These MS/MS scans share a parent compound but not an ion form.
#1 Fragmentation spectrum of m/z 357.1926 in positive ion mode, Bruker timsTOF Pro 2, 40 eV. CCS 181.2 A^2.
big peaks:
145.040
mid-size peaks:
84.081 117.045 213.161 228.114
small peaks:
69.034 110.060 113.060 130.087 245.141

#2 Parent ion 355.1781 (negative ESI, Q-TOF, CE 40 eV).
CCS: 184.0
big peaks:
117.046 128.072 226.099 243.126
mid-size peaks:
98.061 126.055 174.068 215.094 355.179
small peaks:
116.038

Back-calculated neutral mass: 356.1853 from 357.1926 as [M+H]+, 356.1854 from 355.1781 as [M-H]-.
1. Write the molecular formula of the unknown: C19H24N4O3
2. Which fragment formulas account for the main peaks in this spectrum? from the [M+H]+ precursor, 228.114 C13H14N3O+, 213.161 C11H21N2O2+, 145.040 C8H5N2O+, 117.045 C7H5N2+, 84.081 C5H10N+
3. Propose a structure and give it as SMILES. CC1(NC(=O)CC2CCOC2)CCN(C(=O)c2cc3cccnc3[nH]2)C1
